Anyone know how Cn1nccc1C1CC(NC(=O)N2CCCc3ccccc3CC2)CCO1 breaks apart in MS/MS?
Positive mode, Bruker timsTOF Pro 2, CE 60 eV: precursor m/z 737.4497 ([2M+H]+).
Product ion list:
# big peaks
121.079 165.102 188.106 189.106 261.161
# mid-size peaks
109.077 208.111
CCS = 275.0
